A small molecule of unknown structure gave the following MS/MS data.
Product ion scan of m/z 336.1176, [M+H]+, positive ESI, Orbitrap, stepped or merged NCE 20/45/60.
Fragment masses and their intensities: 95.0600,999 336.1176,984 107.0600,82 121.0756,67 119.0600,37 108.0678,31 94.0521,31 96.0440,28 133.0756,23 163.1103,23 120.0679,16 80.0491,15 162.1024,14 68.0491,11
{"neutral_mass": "335.1104", "precursor_ion": "C16H19FN3O2S+", "fragments": "121.0756 C7H9N2+; 119.0600 C7H7N2+; 108.0678 C6H8N2+; 107.0600 C6H7N2+; 95.0600 C5H7N2+; 94.0521 C5H6N2+", "formula": "C16H18FN3O2S", "rdbe": "9", "groups": "aniline nitrogen, sulfonamide, benzene ring, pyridine, piperazine, aryl fluoride", "smiles": "Cc1cc(S(=O)(=O)N2CCN(c3ccccn3)CC2)ccc1F"}
